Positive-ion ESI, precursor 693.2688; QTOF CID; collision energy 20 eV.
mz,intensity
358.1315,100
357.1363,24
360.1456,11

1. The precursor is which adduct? [2M+Na]+
2. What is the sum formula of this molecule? C15H21N5O2S
